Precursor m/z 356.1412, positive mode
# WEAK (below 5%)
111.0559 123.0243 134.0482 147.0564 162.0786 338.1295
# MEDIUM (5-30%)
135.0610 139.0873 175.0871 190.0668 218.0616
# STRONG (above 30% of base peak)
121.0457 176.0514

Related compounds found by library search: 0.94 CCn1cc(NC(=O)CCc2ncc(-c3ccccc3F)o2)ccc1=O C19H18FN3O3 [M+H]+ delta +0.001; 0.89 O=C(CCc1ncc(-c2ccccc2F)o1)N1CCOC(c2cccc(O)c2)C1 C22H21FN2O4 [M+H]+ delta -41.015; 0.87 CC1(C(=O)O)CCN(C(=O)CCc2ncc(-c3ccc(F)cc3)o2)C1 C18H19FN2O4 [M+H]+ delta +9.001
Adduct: [M+H]+
MONOISOTOPIC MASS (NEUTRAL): 355.1332
What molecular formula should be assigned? C19H18FN3O3
Formula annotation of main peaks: 338.1295 C19H17FN3O2+; 218.0616 C12H9FNO2+; 190.0668 C11H9FNO+; 176.0514 C10H7FNO+; 175.0871 C10H11N2O+
Which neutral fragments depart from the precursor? H2O (water) to 338.1295
Moieties: amide, benzene ring, pyridine, aryl fluoride
Give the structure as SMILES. c1cc(F)ccc1-c1cnc(CCC(=O)Nc2ccc(=O)n(CC)c2)o1
MS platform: Bruker timsTOF Pro 2
Collision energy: 40 eV
CCS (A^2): 193.0
